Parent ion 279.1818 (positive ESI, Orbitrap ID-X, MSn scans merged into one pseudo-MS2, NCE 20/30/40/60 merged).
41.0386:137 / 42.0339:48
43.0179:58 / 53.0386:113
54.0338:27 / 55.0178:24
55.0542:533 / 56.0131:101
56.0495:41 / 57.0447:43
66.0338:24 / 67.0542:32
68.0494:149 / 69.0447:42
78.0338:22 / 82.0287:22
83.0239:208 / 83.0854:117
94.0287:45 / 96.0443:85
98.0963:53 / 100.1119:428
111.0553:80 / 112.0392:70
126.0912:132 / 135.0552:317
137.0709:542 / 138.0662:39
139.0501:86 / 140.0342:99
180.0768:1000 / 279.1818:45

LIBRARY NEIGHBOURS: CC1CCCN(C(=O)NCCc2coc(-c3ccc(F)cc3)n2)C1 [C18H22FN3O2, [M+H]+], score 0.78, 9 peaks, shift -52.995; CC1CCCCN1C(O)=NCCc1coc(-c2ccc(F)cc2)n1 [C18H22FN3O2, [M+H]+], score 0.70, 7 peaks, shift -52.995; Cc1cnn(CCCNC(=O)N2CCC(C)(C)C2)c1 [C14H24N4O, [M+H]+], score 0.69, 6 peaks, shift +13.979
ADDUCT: [M+H]+
FORMULA: C14H22N4O2
FRAGMENTS: 180.0768 C8H10N3O2+; 137.0709 C7H9N2O+; 55.0542 C4H7+
SMILES: Cc1nnc(C2CC(NC(=O)N3CCCCCC3)C2)o1
